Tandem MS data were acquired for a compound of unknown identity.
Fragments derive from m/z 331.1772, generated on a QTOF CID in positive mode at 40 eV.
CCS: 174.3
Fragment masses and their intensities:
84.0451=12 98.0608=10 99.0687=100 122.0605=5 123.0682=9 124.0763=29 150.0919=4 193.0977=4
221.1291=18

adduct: [M+H]+
formula: C17H22N4O3
smiles: COc1cccc(CN2CCOC(C)C2c2nc(C3CC3)no2)n1
